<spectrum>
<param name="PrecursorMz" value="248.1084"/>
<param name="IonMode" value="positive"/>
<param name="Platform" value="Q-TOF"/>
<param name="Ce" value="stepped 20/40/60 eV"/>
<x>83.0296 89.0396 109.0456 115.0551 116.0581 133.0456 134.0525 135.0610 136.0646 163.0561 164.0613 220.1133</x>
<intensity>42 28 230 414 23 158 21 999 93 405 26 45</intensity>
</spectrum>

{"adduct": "[M+H-H2O]+", "neutral_mass": "265.1114", "formula": "C14H16FNO3", "diagnostic_ions": "109.0456 = fluorobenzyl", "groups": "carboxylic acid; amide; benzene ring; aryl fluoride", "name": "2-{N-ethyl-1-[1-(2-fluorophenyl)cyclopropyl]formamido}acetic acid", "smiles": "CCN(CC(=O)O)C(=O)C1(c2ccccc2F)CC1"}
